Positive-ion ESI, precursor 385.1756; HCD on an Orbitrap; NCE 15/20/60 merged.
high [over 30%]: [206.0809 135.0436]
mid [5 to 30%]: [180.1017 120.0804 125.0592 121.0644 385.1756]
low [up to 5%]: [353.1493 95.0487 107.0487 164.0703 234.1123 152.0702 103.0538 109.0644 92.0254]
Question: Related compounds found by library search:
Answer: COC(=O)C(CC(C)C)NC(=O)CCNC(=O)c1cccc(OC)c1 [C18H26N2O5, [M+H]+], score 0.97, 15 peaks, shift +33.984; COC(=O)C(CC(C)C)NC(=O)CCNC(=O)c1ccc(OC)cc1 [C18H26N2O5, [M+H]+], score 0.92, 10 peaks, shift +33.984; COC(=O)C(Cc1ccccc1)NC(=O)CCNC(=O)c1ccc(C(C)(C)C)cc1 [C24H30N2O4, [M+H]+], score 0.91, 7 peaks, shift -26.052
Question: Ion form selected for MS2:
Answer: [M+H]+
Question: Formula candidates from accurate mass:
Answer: C21H24N2O5 (-0.5 ppm), C24H29ClS (+1.2 ppm), C15H25N6O4P (+2.2 ppm), C14H29FN4O3S2 (+4.7 ppm); 44 CHNOPSFCl formulas within 5 ppm
Question: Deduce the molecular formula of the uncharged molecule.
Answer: C21H24N2O5
Question: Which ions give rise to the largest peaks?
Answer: 206.0809 C11H12NO3+, 180.1017 C10H14NO2+, 135.0436 C8H7O2+
Question: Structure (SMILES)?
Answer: COC(=O)C(Cc1ccccc1)NC(=O)CCNC(=O)c1cccc(OC)c1
